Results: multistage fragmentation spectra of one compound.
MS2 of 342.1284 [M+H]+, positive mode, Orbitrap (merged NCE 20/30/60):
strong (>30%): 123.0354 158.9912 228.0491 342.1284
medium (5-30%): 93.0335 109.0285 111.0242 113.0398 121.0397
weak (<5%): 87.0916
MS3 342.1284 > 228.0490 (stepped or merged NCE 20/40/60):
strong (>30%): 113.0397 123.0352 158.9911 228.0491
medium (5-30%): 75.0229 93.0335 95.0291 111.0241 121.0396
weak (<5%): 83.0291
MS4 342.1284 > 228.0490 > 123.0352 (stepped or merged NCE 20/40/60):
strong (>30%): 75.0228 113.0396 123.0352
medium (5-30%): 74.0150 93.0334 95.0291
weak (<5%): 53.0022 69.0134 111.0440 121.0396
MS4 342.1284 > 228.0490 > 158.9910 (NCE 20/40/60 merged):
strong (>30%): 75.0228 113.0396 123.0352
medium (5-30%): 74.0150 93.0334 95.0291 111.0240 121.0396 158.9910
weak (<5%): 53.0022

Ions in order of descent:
C15H21FN3O3S+ -(C5H10N2O)-> C10H11FNO2S+ -(C7H2F)-> C3H9NO2S+
C15H21FN3O3S+ -(C5H10N2O)-> C10H11FNO2S+ -(C4H7N)-> C6H4FO2S+
FORMULA: C15H20FN3O3S
SMILES: O=C(C1CCCN1S(=O)(=O)c1ccccc1F)N1CCNCC1
